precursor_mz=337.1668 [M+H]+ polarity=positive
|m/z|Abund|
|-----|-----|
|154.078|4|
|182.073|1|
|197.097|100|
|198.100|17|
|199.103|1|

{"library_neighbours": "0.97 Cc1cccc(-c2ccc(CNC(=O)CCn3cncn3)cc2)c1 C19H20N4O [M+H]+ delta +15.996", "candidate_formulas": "C16H29FO2S2 (+0.7 ppm), C19H20N4O2 (+2.7 ppm), C11H24N6O4S (+4.6 ppm); 43 CHNOPSFCl formulas within 10 ppm", "formula": "C19H20N4O2", "smiles": "COc1cccc(-c2ccc(CNC(=O)CCn3cncn3)cc2)c1", "instrument": "Bruker timsTOF Pro 2", "collision_energy": "40 eV", "ccs": "175.5"}
